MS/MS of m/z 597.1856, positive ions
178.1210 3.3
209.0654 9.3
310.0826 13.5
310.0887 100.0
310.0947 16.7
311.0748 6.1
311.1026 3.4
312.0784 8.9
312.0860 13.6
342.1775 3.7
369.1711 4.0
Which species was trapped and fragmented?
[2M+Na]+
Molecular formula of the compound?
C13H18FNO3S
Annotated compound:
1-(4-fluoro-3-methoxybenzenesulfonyl)azepane
Best-matching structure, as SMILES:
COc1cc(S(=O)(=O)N2CCCCCC2)ccc1F
Which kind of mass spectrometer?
Bruker timsTOF Pro 2
Energy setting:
20/40/60 eV combined
CCS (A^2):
243.2
